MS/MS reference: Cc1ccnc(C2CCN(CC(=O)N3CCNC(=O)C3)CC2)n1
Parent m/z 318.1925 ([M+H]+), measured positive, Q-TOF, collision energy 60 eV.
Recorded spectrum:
strong (>30%): 132.0691 147.0924
medium (5-30%): 96.0816 131.0613 133.0765 145.0767 146.0842 159.0923 161.1081 190.1348
weak (<5%): 94.0662 95.0613 118.0534 121.0770 135.0927
Collision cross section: 181.1
